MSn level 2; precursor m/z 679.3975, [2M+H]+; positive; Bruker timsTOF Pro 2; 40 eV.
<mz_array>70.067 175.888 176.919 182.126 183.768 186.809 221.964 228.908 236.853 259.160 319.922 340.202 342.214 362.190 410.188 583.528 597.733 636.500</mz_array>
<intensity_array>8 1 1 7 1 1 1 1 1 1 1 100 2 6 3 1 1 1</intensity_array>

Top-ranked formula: C20H25N3O2
Give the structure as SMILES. CC(C)c1nc(C2CCCN2C(=O)C2CCCc3ccccc32)no1
